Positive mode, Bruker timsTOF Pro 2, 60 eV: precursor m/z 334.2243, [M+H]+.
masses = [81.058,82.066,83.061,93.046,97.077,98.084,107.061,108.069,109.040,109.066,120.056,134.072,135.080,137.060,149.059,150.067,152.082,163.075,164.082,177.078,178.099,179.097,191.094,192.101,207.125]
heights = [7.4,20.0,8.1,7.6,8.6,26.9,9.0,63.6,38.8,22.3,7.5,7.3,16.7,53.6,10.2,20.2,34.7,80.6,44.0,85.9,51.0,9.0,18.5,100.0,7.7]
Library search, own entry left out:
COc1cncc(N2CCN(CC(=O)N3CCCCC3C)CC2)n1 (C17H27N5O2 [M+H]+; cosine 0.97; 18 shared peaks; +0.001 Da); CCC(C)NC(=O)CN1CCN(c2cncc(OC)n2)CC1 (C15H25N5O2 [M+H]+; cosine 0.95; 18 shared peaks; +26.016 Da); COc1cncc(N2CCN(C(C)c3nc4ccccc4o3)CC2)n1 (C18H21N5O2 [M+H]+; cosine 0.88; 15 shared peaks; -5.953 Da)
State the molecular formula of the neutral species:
C17H27N5O2
Main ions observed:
178.099 C9H12N3O+; 177.078 C8H9N4O+; 164.082 C8H10N3O+; 152.082 C7H10N3O+; 109.066 C7H9O+; 109.040 C5H5N2O+; 108.069 C6H8N2+; 98.084 C5H10N2+
What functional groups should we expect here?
amide; methoxy; tertiary amine; piperidine; piperazine
Structural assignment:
C1CCN(C(=O)CN2CCN(c3cncc(OC)n3)CC2)CC1C
